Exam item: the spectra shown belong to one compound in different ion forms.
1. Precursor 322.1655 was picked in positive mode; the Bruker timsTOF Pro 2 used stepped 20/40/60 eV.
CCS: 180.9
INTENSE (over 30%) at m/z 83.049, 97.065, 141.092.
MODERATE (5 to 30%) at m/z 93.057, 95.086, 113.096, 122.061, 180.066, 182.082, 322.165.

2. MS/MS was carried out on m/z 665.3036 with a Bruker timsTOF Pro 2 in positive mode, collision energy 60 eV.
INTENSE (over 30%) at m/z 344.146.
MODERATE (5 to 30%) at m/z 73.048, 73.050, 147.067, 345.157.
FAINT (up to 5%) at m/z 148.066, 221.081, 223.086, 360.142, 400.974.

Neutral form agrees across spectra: 321.1582 from 322.1655 as [M+H]+; 321.1572 from 665.3036 as [2M+Na]+.
Elemental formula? C17H23NO5. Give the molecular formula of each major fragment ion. from the [M+H]+ precursor, 182.082 C9H12NO3+; 180.066 C9H10NO3+; 141.092 C8H13O2+; 97.065 C6H9O+; 83.049 C5H7O+. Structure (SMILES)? O1CCC(C(C)C(=O)Nc2ccc(OCC(=O)O)cc2C)CC1.
